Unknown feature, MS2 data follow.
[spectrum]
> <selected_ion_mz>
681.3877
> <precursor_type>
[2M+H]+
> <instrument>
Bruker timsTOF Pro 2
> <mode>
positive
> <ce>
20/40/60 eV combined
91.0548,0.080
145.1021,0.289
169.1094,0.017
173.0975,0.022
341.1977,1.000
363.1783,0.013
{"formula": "C19H24N4O2", "smiles": "O=C(N1CCC(O)(Cn2ccnn2)C1)C1(Cc2ccccc2)CCC1"}
